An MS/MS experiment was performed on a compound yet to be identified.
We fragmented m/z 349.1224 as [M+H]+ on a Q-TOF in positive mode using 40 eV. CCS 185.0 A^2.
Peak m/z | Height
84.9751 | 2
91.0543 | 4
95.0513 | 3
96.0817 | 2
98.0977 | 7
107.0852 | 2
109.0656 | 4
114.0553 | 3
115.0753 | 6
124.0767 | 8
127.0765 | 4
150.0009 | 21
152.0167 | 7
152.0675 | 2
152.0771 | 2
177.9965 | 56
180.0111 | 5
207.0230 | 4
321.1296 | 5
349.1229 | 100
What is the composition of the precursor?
C17H21N2O4S+
Note: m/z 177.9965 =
C8H4NO2S+
Formula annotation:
C17H20N2O4S
What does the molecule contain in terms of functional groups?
amide; alcohol; piperidine; furan; thiazole
Q: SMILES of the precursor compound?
O=C(c1cnc(-c2ccco2)s1)N1CCC2(CC1)CC(O)CCO2
Structure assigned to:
9-[2-(furan-2-yl)-1,3-thiazole-5-carbonyl]-1-oxa-9-azaspiro[5.5]undecan-4-ol
